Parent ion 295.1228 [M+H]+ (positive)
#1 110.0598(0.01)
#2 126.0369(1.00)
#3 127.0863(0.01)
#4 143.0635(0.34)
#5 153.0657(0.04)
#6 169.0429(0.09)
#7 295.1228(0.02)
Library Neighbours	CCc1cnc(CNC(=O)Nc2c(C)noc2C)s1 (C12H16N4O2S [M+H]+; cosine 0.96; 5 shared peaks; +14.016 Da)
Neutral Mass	294.1150
Candidate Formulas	C14H24Cl2O2 (+0.6 ppm), C7H17F3N4O5 (+1.4 ppm), C13H18N4O2S (+1.6 ppm); 16 CHNOPSFCl formulas within 5 ppm
Formula	C13H18N4O2S
Fragments	169.0429 C7H9N2OS+; 143.0635 C6H11N2S+; 126.0369 C6H8NS+
Smiles	CCc1onc(C)c1NC(=O)NC(C)c1ncc(C)s1
Instrument	Orbitrap ID-X
Collision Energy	20% (normalized)
